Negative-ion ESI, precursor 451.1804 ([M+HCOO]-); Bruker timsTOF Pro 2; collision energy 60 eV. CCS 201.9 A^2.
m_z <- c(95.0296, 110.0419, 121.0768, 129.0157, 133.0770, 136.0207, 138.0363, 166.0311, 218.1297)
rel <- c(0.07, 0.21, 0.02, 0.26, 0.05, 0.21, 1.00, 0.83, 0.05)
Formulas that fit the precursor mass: C20H24F2N4O3 (+1.4 ppm), C14H29ClF2N4O5 (+6.8 ppm), C17H28ClFN4O4 (+9.6 ppm); 123 CHNOPSFCl formulas within 10 ppm. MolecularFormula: C20H24F2N4O3. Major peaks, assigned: 166.0311 C8H5FNO2-, 138.0363 C7H5FNO-, 129.0157 C6H3F2O-. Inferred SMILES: CC(C)NC(=O)c1cnn2c1CC(CNC(=O)COc1ccc(F)cc1F)CC2. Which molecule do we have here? 5-{[2-(2,4-difluorophenoxy)acetamido]methyl}-N-(propan-2-yl)-4H,5H,6H,7H-pyrazolo[1,5-a]pyridine-3-carboxamide.
